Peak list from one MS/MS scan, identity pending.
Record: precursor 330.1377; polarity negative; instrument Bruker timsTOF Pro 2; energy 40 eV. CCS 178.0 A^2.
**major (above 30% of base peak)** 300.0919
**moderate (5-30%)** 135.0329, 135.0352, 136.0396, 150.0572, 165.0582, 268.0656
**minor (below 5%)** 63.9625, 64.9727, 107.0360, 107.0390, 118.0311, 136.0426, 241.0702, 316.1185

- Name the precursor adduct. [M-H]-
- Which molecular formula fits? C15H25NO5S
- Structure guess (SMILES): COc1cc(C)c(NS(=O)(=O)CC(OC)C(C)C)cc1OC
